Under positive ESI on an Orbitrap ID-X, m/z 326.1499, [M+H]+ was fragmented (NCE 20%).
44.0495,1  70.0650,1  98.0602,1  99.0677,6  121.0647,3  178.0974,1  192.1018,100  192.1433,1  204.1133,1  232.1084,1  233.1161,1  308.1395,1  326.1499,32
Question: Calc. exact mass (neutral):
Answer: 325.1426
Question: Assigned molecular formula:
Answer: C18H19N3O3
Question: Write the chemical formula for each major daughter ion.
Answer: 192.1018 C11H14NO2+; 99.0677 C5H9NO+
Question: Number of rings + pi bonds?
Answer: 11
Question: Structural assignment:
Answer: CC(Oc1ccccc1)C(=O)NCCn1cc(-c2ccoc2)cn1
